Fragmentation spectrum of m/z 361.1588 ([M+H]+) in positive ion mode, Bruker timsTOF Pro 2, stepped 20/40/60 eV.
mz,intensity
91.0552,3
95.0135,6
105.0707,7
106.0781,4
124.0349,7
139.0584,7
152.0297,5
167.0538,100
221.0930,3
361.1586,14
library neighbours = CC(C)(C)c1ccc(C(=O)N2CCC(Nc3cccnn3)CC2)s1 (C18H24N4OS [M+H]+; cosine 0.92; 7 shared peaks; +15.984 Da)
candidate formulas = C19H22ClFN4 (-0.5 ppm), C19H24N2O3S (+2.1 ppm), C20H17FN6 (+4.6 ppm), C10H23F2N6O4P (+8.0 ppm), C16H20N6O4 (-8.6 ppm); 86 CHNOPSFCl formulas within 10 ppm
formula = C19H24N2O3S
fragments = 167.0538 C9H11OS+; 139.0584 C8H11S+; 124.0349 C7H8S+
rdbe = 9
smiles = CC(C)(C)c1ccc(C(=O)NC2CCN(C(=O)c3ccoc3)CC2)s1
